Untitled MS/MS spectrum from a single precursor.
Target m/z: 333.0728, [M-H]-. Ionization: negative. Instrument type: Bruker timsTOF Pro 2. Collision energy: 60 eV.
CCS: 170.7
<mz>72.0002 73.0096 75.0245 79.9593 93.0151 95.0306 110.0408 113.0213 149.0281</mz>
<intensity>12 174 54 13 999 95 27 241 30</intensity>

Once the [M-H]- adduct is accounted for, M = 333.0728 + 1.0073 = 334.0801 Da.
Exam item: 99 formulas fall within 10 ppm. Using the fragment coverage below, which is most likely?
C11H10F4N6O2 -0.2 ppm, 99%
C13H16F2N2O4S +0.6 ppm, 100%
C14H20FO4PS -1.0 ppm, 100%
C16H13ClF2N4 +1.2 ppm, 99%
C15H20ClFO3S -1.5 ppm, 100%
Both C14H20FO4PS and C13H16F2N2O4S rationalize the MS/MS pattern to the same extent, and the correct formula is C13H16F2N2O4S (+0.6 ppm, RDBE 6).
Can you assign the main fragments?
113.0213 C6H3F2-, loss of C7H12N2O4S
95.0306 C6H4F-, loss of C7H11FN2O4S
93.0151 C6H2F-, loss of C7H13FN2O4S
75.0245 C6H3-, loss of C7H12F2N2O4S
Fragment-to-structure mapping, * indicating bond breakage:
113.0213 *c1c(F)cccc1F
Record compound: 2,6-difluoro-N-[2-(4-hydroxypiperidin-1-yl)-2-oxoethyl]benzene-1-sulfonamide [C13H16F2N2O4S] O=C(CNS(=O)(=O)c1c(F)cccc1F)N1CCC(O)CC1
